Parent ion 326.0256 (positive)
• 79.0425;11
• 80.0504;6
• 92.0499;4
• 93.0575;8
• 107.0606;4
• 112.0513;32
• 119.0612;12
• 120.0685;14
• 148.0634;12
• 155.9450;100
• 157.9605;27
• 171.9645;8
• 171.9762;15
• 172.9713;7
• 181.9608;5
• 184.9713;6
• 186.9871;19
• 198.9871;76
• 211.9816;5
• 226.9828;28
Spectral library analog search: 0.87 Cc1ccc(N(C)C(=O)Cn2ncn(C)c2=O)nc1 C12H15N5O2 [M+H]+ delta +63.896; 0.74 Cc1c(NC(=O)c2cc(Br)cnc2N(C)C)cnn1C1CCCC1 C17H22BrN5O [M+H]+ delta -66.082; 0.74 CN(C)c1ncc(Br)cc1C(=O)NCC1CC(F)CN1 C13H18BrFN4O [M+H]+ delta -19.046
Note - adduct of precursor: [M+H]+
Elemental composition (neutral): C11H12BrN5O2
Assign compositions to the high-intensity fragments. 198.9871 C7H8BrN2+; 155.9450 C5H3BrN+; 112.0513 C4H6N3O+
Q: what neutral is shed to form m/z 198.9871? C4H5N3O2
Functional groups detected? amide; pyridine; aryl bromide
Output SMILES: n1ccc(Br)cc1N(C)C(=O)Cn1ncn(C)c1=O
Which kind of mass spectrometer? Bruker timsTOF Pro 2
Collision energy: 60 eV
CCS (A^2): 161.1
